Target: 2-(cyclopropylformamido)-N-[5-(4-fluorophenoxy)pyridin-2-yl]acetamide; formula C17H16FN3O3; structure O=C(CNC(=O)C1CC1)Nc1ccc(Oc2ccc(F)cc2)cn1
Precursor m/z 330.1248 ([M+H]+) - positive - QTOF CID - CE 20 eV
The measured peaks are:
98.061 6 | 126.056 9 | 205.078 100 | 245.073 3 | 262.100 4 | 312.115 13 | 330.126 19
Ion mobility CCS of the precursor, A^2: 259.8
